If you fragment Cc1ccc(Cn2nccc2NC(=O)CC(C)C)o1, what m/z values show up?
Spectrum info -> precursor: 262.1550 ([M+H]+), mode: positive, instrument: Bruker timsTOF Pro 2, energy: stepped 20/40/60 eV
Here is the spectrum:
Strong (30-100%): m/z 95.050 [C6H7O+], 178.098 [C9H12N3O+], 180.114 [C9H14N3O+]
Medium (5-30%): m/z 98.072 [C4H8N3+], 124.051 [C5H6N3O+], 162.103 [C9H12N3+], 262.154 [C14H20N3O2+]
Weak (0-5%): m/z 83.050 [C5H7O+], 93.045, 94.066, 168.113 [C8H14N3O+], 170.072 [C10H8N3+]
Collision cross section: 245.9
